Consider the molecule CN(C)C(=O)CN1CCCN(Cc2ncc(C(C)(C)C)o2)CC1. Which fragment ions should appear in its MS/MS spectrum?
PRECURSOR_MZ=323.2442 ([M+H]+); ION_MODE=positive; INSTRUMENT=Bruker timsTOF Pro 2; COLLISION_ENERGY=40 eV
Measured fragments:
intense (30-100%)	96.080,112.099,125.108,129.102,138.092,141.103,155.119,198.161
moderate (5-30%)	82.065,84.081,94.065,111.092,124.076,127.089,153.102,181.135
faint (0-5%)	167.119,179.121,193.135,250.192
CCS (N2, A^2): 182.7
